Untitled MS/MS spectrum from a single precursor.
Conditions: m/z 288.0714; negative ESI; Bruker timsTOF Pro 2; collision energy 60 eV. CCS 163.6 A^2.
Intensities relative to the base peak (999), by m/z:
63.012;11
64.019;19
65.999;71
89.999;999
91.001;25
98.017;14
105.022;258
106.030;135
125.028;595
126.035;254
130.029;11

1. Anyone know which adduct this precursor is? [M-H]-
2. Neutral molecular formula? C12H16FNO4S
3. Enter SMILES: O=S(=O)(CC1CCCCO1)Nc1cc(O)cc(F)c1
